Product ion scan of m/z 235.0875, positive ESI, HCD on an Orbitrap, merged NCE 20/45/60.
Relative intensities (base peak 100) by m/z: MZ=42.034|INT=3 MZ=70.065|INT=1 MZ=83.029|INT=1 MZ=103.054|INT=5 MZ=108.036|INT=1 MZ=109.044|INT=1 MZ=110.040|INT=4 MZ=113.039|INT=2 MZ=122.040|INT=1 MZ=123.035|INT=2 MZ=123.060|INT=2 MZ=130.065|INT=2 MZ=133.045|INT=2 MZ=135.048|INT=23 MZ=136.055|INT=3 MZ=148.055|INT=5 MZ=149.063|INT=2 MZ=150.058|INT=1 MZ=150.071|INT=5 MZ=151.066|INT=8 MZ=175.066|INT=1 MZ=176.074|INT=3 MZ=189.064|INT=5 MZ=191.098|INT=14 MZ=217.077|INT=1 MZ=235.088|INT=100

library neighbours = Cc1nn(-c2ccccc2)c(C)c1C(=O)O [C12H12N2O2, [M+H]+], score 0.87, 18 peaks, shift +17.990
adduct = [M+H]+
neutral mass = 234.0805
candidate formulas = C12H11FN2O2 (-1.0 ppm), C9H15ClF4 (+1.6 ppm), C7H12ClFN6 (+2.7 ppm), C13H15O2P (-3.2 ppm), C7H11F5N2O (+4.6 ppm); 8 CHNOPSFCl formulas within 5 ppm
formula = C12H11FN2O2
precursor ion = C12H12FN2O2+
fragments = 191.098 C11H12FN2+; 176.074 C10H9FN2+
rdbe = 8
smiles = Cc1nn(-c2ccc(F)cc2)c(C)c1C(=O)O
name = 1-(4-fluorophenyl)-3,5-dimethyl-1H-pyrazole-4-carboxylic acid
